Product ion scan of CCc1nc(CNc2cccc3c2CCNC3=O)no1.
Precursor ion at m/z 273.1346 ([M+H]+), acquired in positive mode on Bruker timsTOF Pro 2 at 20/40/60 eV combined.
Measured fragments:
117.058=26 C8H7N+;
130.066=12 C9H8N+;
132.078=47;
160.064=100 C9H8N2O+;
175.087=97 C10H11N2O+;
217.109=23 C11H13N4O+;
273.135=25 C14H17N4O2+
CCS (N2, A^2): 167.9
